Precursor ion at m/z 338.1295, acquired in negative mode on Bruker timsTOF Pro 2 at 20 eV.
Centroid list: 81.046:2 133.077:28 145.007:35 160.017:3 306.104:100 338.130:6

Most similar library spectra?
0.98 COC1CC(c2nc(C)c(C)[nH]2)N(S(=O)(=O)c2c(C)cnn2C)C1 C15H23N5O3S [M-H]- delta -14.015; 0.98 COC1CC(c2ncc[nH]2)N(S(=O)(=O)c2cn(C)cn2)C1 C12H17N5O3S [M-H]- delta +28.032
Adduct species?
[M-H]-
Empirical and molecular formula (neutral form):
C14H21N5O3S
Propose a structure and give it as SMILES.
COC1CC(c2nc(C)c(C)[nH]2)N(S(=O)(=O)c2cn(C)cn2)C1
Give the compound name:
2-[(2S,4R)-4-methoxy-1-[(1-methyl-1H-imidazol-4-yl)sulfonyl]pyrrolidin-2-yl]-4,5-dimethyl-1H-imidazole
